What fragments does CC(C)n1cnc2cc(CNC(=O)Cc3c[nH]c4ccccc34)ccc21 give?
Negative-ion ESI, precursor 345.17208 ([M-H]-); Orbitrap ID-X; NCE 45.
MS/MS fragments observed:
(41.99794,13) (CNO-) / (116.04971,3) (C8H6N-) / (117.04497,18) (C7H5N2-) / (128.04962,15) (C9H6N-) / (130.06531,100) (C9H8N-) / (146.06007,13) / (157.05215,2) / (173.07094,22) (C10H9N2O-) / (303.12369,49) (C18H15N4O-) / (345.17059,46) (C21H21N4O-)
